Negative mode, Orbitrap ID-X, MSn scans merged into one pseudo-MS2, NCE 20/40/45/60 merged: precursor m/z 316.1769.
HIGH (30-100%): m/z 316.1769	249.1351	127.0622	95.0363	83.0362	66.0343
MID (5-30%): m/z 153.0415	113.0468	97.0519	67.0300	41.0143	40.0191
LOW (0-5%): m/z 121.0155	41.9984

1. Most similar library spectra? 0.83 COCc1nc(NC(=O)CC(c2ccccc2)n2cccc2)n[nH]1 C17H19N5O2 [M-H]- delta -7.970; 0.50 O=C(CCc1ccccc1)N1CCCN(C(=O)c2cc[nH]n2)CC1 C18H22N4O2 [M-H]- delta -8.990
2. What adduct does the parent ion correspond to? [M-H]-
3. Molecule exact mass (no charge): 317.1852
4. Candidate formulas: C11H24ClN9 (-0.5 ppm), C16H31NOS2 (-1.7 ppm), C16H23N5O2 (-3.1 ppm), C8H25ClFN9O (-4.1 ppm), C14H22F3N5 (+4.6 ppm); 8 CHNOPSFCl formulas within 5 ppm
5. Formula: C16H23N5O2
6. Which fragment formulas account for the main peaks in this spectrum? 249.1351 C12H17N4O2-; 127.0622 C4H7N4O-; 113.0468 C3H5N4O-; 97.0519 C3H5N4-; 95.0363 C3H3N4-; 83.0362 C2H3N4-; 67.0300 C3H3N2-; 66.0343 C4H4N-
7. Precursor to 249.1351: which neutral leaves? C4H5N
8. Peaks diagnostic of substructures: 41.9984 = cyanate
9. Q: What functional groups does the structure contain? amide; methoxy
10. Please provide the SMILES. COCc1nc(NC(=O)CC2(n3cccc3)CCCCC2)n[nH]1
